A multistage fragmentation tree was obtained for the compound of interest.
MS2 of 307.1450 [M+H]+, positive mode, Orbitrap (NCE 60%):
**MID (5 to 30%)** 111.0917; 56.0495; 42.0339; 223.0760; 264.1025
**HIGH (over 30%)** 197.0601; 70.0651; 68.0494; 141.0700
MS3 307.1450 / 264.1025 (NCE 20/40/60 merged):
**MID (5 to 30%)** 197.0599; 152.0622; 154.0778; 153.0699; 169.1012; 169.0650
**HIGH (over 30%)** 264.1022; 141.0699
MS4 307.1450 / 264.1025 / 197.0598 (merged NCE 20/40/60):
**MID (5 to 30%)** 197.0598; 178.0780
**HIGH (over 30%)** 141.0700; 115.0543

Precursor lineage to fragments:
C19H19N2O2+, minus C2H5N gives C17H14NO2+, minus C4H5N gives C13H9O2+
Formula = C19H18N2O2
Smiles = O=c1cc(N2CCNCC2)oc2c(-c3ccccc3)cccc12
